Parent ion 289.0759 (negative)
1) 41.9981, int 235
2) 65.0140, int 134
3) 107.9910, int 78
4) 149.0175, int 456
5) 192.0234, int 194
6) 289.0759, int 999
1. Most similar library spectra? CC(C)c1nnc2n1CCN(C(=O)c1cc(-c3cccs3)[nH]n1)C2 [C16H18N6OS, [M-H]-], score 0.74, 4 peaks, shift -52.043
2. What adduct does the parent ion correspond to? [M-H]-
3. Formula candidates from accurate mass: C13H14N4O2S (-2.0 ppm), C13H20ClO3P (-2.4 ppm), C10H20F2O3S2 (+3.4 ppm), C9H17ClF2N2O4 (-4.5 ppm); 22 CHNOPSFCl formulas within 5 ppm
4. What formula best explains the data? C13H14N4O2S
5. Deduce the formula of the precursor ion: C13H13N4O2S-
6. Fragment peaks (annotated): 192.0234 C8H6N3OS-; 149.0175 C7H5N2S-; 65.0140 C3HN2-; 41.9981 CNO-
7. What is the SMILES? NC(=O)C1CCN(C(=O)c2cc(-c3cccs3)[nH]n2)C1
8. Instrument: Orbitrap ID-X
9. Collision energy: stepped or merged NCE 20/30/45/60
